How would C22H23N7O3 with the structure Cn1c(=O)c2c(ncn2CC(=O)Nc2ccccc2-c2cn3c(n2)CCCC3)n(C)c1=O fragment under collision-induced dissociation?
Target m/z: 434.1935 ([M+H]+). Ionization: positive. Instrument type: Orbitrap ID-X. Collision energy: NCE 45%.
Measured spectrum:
Big peaks (30-100%): 211.0825,214.1338,254.1288 | Mid-size peaks (5-30%): 193.0720,221.0670,236.1185,237.1260,416.1830,434.1932 | Small peaks (0-5%): 209.0948,226.1339,240.1129
